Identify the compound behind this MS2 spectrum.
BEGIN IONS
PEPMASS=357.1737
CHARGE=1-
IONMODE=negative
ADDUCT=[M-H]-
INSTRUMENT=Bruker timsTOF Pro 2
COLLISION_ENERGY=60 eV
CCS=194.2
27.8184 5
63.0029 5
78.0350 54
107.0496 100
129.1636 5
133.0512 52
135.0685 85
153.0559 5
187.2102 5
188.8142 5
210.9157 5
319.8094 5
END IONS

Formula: C19H23FN4O2
Groups: amide, methoxy, benzene ring, pyrrolidine, aryl fluoride
Smiles: COC1CN(C(=O)C2(c3cccc(F)c3)CCCC2)CC1c1c[nH]nn1
Name: 4-[(3S,4S)-1-[1-(3-fluorophenyl)cyclopentanecarbonyl]-4-methoxypyrrolidin-3-yl]-1H-1,2,3-triazole
